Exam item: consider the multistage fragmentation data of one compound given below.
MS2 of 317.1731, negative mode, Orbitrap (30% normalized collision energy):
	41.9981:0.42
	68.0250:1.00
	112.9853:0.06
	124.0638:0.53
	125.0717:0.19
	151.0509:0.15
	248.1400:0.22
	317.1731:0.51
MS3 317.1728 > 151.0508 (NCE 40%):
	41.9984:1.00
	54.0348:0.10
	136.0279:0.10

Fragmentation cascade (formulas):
C15H21N6O2- -(C8H14N4)-> C7H7N2O2-
The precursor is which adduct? [M-H]-. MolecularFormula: C15H22N6O2. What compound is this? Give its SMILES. c1(C(C)C)cc(NC(=O)N2CCC(Cn3ccnn3)CC2)no1.
